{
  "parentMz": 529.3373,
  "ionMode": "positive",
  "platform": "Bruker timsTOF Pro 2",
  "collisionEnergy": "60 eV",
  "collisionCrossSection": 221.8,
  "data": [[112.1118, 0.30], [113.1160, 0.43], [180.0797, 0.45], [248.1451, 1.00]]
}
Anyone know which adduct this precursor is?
[2M+H]+
Provide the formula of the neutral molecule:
C15H21FN2O
Precursor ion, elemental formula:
C30H43F2N4O2+
Peak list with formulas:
248.1451 C15H19FNO+, 180.0797 C13H10N+, 112.1118 C7H14N+
Candidate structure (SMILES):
CC(N)C1CCCN(C(=O)Cc2cccc(F)c2)C1
